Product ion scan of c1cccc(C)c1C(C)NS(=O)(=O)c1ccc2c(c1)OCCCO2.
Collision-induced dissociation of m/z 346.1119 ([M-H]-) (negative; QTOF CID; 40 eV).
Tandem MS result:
strong (>30%): 228.034 [C9H10NO4S-]
medium (5-30%): 149.060 [C9H9O2-] 213.022 [C9H9O4S-] 213.027
weak (<5%): 77.967 [NO2S-] 79.982 [H2NO2S-] 93.036 [C6H5O-] 119.051 [C8H7O-] 121.032 136.043 164.076 183.014 [C8H7O3S-]
CCS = 178.5
